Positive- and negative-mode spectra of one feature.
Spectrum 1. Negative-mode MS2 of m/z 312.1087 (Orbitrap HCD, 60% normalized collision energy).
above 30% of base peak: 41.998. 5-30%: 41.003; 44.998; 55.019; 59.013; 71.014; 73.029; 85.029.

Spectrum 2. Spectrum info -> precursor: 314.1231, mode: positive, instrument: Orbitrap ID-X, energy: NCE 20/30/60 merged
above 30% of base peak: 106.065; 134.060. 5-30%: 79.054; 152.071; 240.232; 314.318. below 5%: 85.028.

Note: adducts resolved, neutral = 313.1160 from 312.1087 as [M-H]-; 313.1158 from 314.1231 as [M+H]+.
Formula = C14H19NO7
Fragments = from the [M-H]- precursor, 71.014 C3H3O2-; 59.013 C2H3O2-; 55.019 C3H3O-; 44.998 CHO2-; 41.998 CNO-
Class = Lipids and lipid-like molecules > Fatty Acyls > Fatty acyl glycosides
Smiles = NC(=O)C(OC1OC(CO)C(O)C(O)C1O)c1ccccc1
